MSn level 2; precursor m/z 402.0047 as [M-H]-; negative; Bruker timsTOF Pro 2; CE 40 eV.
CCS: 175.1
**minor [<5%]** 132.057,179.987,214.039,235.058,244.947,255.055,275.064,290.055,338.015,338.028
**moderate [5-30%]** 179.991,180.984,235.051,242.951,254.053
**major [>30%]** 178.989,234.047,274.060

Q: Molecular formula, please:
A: C14H9ClF3N5O2S
Q: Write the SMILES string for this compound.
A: FC(F)(F)c1ccc(Cl)c(S(=O)(=O)Nc2ccccc2-n2cnnn2)c1
